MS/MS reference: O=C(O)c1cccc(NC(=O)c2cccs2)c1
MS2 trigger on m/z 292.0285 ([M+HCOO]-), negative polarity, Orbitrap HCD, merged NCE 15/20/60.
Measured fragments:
41.9981: 13
82.9956: 17
92.0501: 4
126.0014: 5
202.0325: 5
246.0223: 100
